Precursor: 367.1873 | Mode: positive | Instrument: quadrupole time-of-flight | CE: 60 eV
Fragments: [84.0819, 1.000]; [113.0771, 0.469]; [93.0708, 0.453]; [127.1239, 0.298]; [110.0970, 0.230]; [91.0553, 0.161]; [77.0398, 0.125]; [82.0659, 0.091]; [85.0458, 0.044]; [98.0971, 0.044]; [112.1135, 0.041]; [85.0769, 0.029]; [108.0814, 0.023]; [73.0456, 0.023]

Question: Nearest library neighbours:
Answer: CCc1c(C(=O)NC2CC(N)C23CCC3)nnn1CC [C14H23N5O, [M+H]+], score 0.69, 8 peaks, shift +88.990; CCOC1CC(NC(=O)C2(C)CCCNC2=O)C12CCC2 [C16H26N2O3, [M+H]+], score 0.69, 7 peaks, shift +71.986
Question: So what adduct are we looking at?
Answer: [M+H]+
Question: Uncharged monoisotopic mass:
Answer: 366.1789
Question: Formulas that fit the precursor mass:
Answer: C11H23F5N6O2 (-0.7 ppm), C16H28F2N2O3S (+3.1 ppm), C14H28FN4O4P (-8.7 ppm); 59 CHNOPSFCl formulas within 10 ppm
Question: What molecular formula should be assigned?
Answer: C16H28F2N2O3S
Question: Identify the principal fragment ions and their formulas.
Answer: 127.1239 C7H15N2+; 113.0771 C7H10F+; 112.1135 C7H14N+; 110.0970 C7H12N+; 98.0971 C6H12N+; 85.0458 C5H6F+; 84.0819 C5H10N+; 82.0659 C5H8N+
Question: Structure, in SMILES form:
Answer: CC(C)CC1C(=O)NCCCN1S(=O)(=O)CC1CCCCC1(F)F
